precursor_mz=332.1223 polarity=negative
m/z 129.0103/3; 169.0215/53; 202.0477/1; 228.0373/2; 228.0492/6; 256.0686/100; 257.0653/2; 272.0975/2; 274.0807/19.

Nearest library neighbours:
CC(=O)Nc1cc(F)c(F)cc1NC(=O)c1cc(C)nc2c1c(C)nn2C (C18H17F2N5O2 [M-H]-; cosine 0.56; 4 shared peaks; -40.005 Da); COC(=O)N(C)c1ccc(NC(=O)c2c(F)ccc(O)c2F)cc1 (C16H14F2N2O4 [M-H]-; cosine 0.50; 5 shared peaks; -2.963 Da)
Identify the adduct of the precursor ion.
[M-H]-
Which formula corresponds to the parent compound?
C17H17F2N3O2
Putative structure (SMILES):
CC(=O)Nc1cc(F)c(F)cc1NC(=O)c1cccc(N(C)C)c1
Instrument:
Bruker timsTOF Pro 2
Collision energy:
60 eV
CCS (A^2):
184.5
